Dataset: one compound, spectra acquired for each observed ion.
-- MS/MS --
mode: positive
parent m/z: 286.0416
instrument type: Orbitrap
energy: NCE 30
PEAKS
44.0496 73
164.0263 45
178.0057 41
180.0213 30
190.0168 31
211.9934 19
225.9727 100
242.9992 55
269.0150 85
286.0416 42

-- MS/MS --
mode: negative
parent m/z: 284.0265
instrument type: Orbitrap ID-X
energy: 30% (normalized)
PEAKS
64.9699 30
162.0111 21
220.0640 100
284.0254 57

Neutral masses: 285.0343 from 286.0416 as [M+H]+; 285.0338 from 284.0265 as [M-H]-.
Formula	C11H12ClN3O2S
Fragments	from the [M-H]- precursor, 64.9699 HO2S-
Smiles	NCCNS(=O)(=O)c1ccc(Cl)c2ccncc12
